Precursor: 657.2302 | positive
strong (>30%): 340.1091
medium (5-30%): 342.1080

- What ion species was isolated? [2M+Na]+
- Formula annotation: C16H19N3O2S
- Which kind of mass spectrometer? Bruker timsTOF Pro 2
- Which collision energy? 20 eV
- Collision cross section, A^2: 262.6
